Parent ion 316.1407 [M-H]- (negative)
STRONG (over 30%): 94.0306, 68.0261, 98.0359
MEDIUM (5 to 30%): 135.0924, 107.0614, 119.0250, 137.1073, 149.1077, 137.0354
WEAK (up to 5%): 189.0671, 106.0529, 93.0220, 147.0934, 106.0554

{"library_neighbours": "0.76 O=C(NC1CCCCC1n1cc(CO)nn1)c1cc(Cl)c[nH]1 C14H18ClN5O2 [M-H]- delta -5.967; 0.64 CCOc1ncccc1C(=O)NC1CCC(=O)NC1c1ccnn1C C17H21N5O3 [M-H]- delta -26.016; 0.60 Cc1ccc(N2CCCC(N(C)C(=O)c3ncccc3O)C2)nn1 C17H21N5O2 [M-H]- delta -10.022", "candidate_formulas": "C15H19N5O3 (-2.6 ppm), C14H27Cl2F2N (-2.8 ppm), C9H25Cl2N7O (-5.6 ppm), C12H22F3NO5 (+9.4 ppm); 32 CHNOPSFCl formulas within 10 ppm", "formula": "C15H19N5O3", "smiles": "O=C(NC1CCCCC1n1cc(CO)nn1)c1ncccc1O", "instrument": "Bruker timsTOF Pro 2", "collision_energy": "60 eV", "ccs": "172.3"}
